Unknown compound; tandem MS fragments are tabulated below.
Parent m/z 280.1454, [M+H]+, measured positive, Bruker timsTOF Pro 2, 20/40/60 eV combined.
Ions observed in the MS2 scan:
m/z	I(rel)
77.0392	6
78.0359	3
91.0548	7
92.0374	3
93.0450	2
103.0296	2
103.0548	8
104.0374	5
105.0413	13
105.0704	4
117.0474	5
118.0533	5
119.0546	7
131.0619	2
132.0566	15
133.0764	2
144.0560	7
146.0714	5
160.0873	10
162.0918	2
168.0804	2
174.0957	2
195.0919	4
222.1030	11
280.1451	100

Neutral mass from [M+H]+: 280.1454 - 1.0073 = 279.1381 Da.
Of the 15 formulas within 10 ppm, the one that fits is C17H17N3O (+3.4 ppm, RDBE 11).
Fragment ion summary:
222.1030 C14H12N3+, loss of C3H6O
160.0873 C9H10N3+, loss of C8H8O
144.0560 C8H6N3+, loss of C9H12O
132.0566 C7H6N3+, loss of C10H12O
103.0548 C8H7+, loss of C9H11N3O
Rough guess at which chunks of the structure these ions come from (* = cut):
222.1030 *C(CN(*)c1ccc(C#N)nc1)c1ccccc1
144.0560 *C(C)N(*)c1ccc(C#N)nc1
132.0566 *CN(*)c1ccc(C#N)nc1
103.0548 *CC(*)c1ccccc1
So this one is 5-(5-methyl-2-phenylmorpholin-4-yl)pyridine-2-carbonitrile, C17H17N3O, with SMILES CC1COC(c2ccccc2)CN1c1ccc(C#N)nc1.
Stereoisomers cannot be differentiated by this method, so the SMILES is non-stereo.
